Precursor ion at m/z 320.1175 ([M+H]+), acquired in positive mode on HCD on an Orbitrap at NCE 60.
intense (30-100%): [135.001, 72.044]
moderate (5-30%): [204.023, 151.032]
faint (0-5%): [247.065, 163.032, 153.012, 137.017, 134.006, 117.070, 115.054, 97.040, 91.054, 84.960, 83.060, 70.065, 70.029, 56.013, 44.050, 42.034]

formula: C14H17N5O2S
smiles: CN(C)C(=O)N1CCN(C(=O)c2ncnc3ccsc23)CC1
